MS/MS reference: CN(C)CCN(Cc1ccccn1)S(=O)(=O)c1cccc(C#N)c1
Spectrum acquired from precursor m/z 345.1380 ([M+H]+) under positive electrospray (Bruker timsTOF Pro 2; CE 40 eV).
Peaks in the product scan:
133.077 ; intensité 1000 [C8H9N2+] | 72.081 ; intensité 267 [C4H10N+] | 119.061 ; intensité 183 [C7H7N2+] | 92.050 ; intensité 168 [C6H6N+] | 300.080 ; intensité 129 [C15H14N3O2S+]
135.091 ; intensité 125 [C8H11N2+] | 106.066 ; intensité 81 [C7H8N+] | 121.077 ; intensité 76 [C7H9N2+]
